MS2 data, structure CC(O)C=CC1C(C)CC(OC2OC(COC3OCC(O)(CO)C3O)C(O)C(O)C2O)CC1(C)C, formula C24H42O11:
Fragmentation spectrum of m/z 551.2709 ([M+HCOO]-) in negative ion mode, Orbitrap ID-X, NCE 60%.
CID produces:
<m_z>55.0186 57.0343 59.0135 71.0135 73.0292 83.0135 85.0292 89.0242 95.0134 99.0086 101.0241 113.0242</m_z>
<abundance>150 82 938 999 692 277 687 127 110 130 878 334</abundance>
<ann>"C3H3O-" "C3H5O-" "C2H3O2-" "C3H3O2-" "C3H5O2-" "C4H3O2-" "C4H5O2-" "C3H5O3-" "C5H3O2-" "C4H3O3-" "C4H5O3-" "C5H5O3-"</ann>
